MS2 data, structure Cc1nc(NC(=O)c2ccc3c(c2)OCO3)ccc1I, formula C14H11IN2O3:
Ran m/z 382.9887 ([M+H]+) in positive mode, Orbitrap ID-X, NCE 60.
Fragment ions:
high [>30%]: m/z 149.0229
mid [5-30%]: m/z 235.9565 / 217.9461 / 121.0280 / 91.0412 / 65.0382
low [<5%]: m/z 190.9349 / 139.0386
